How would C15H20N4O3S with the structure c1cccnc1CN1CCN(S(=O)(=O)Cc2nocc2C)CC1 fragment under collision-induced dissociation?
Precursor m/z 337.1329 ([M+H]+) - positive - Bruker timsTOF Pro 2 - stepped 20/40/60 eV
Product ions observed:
strong (>30%): 93.0580 [C6H7N+] 178.1348 [C10H16N3+] 337.1347 [C15H21N4O3S+]
medium (5-30%): 85.0769 [C4H9N2+] 92.0503 [C6H6N+] 135.0925 [C8H11N2+]
weak (<5%): 118.0659 [C8H8N+] 121.0770 [C7H9N2+]
